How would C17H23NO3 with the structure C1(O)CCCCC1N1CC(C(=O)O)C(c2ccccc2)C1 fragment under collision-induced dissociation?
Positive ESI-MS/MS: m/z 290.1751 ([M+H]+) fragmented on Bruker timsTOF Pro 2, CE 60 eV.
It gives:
77.039, 32 <C6H5+> | 79.055, 63 <C6H7+> | 81.071, 59 <C6H9+> | 91.055, 79 <C7H7+> | 103.055, 15 <C8H7+> | 115.055, 64 <C9H7+> | 117.069, 85 <C9H9+> | 127.055, 100 <C10H7+> | 128.062, 81 <C10H8+> | 129.070, 72 <C10H9+> | 130.068, 18 | 145.065, 27 <C10H9O+>
